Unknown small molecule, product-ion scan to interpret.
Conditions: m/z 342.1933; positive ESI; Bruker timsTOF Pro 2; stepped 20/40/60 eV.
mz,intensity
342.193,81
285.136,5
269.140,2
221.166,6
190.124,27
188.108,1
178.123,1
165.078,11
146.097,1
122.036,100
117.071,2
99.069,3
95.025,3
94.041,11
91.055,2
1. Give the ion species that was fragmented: [M+H]+
2. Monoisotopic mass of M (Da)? 341.1852
3. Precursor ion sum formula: C18H24N5O2+
4. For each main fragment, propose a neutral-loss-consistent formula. 190.124 C12H16NO+, 165.078 C7H9N4O+, 122.036 C5H4N3O+
5. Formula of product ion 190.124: C12H16NO+
6. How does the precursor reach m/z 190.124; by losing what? C6H8N4O
7. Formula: C18H23N5O2
8. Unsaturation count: 10
9. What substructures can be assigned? amide; tertiary amine; aniline nitrogen; benzene ring; morpholine; pyrimidine
10. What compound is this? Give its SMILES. CN(CC1OCCN(C)C1c1ccccc1)C(=O)c1cncnc1N
